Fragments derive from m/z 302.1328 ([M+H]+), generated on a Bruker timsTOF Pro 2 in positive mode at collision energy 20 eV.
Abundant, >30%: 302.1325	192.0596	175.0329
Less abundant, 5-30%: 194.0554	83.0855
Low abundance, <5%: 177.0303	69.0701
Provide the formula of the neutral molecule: C16H19N3OS
SMILES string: n1c(-c2ccccn2)csc1CNC(=O)C(C)CC(=C)C
Any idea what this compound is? 2,4-dimethyl-N-{[4-(pyridin-2-yl)-1,3-thiazol-2-yl]methyl}pent-4-enamide
